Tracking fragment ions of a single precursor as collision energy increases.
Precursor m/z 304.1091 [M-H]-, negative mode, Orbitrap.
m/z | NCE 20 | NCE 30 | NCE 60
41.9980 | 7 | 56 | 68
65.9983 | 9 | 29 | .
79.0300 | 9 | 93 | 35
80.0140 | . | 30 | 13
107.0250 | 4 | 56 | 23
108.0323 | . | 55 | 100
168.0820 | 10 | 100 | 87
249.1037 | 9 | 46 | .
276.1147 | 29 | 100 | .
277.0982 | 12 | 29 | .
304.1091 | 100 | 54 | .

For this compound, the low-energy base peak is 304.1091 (C18H14N3O2-) and the high-energy base peak is 108.0323 (C5H4N2O-).
Question: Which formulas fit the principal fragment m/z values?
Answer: 277.0982 C17H13N2O2-, 276.1147 C17H14N3O-, 168.0820 C12H10N-, 108.0323 C5H4N2O-, 107.0250 C5H3N2O-, 79.0300 C4H3N2-, 41.9980 CNO-
Question: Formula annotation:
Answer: C18H15N3O2
Question: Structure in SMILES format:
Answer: O=C(NN=Cc1ccoc1)c1cc(C2CC2)nc2ccccc12
